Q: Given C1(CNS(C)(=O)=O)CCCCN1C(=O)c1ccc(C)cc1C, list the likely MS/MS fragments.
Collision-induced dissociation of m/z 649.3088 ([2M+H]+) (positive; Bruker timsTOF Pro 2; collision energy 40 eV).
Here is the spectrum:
+++ (30-100%): 133.0651 [C9H9O+], 325.1580 [C16H25N2O3S+]
++ (5-30%): 160.1123 [C11H14N+]
+ (0-5%): 146.1178, 172.0965
CCS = 244.7
